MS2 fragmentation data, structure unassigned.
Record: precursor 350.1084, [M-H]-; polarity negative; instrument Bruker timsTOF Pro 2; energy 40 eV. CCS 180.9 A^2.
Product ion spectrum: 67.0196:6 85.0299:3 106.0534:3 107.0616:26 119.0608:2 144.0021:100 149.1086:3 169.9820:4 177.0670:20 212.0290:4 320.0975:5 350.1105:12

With [M-H]- as the ion type, we get M = 350.1084 + 1.0073 = 351.1157.
Mass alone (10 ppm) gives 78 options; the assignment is C17H19ClFN3O2, error +2.0 ppm, RDBE 9.
Main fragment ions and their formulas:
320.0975 C16H16ClFN3O-, loss of formaldehyde (CH2O)
212.0290 C10H8ClFNO-, loss of C7H10N2O
177.0670 C9H9N2O2-, loss of C8H9ClFN
169.9820 C7H2ClFNO-, loss of C10H16N2O
149.1086 C9H13N2-, loss of C8H5ClFNO2
144.0021 C6H4ClFN-, loss of C11H14N2O2
107.0616 C6H7N2-, loss of C11H11ClFNO2
Candidate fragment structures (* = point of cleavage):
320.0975 *CC(C(=O)Nc1ccc(F)c(Cl)c1)C(*)c1ccnn1C(C)C
212.0290 *CCC(*)C(=O)Nc1ccc(F)c(Cl)c1
169.9820 *C(=O)Nc1ccc(F)c(Cl)c1
144.0021 *Nc1ccc(F)c(Cl)c1
The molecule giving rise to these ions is CC(C)n1nccc1C1OCCC1C(=O)Nc1ccc(F)c(Cl)c1 (C17H19ClFN3O2).
